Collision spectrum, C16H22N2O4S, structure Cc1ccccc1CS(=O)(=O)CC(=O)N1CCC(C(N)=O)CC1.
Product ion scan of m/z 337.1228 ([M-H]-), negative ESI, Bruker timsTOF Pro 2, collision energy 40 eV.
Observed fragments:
mz|I(rel)|annotation
127.0877|100|C6H11N2O-
103.9567|86|C2O3S-
63.9637|32|O2S-
169.0983|12|C8H13N2O2-
131.0404|9|C5H9NOS-
209.0267|6|C10H9O3S-
Collision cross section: 179.1
